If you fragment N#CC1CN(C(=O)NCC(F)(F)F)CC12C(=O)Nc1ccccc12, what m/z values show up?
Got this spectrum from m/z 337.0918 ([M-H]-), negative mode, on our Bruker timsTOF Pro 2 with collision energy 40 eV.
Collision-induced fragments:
s [over 30%]: m/z 185.0714, 212.0829
m [5 to 30%]: m/z 170.0480, 157.0527, 158.0604
Ion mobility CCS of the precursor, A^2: 170.7
